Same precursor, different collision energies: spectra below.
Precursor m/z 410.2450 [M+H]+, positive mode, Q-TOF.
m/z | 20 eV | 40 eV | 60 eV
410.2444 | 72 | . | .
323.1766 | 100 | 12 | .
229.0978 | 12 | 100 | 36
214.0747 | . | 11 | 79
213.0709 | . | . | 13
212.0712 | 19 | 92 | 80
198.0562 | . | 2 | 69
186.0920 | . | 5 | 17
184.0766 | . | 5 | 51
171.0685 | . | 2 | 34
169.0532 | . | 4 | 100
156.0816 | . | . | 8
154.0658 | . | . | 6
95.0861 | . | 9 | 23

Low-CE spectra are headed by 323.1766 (C20H23N2O2+); high-CE spectra are headed by 169.0532 (C11H7NO+).
{"formula": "C24H31N3O3", "smiles": "COc1ccc(C(=O)NC(C)C2(N3CCOCC3)CCCC2)cc1-c1ccccn1"}
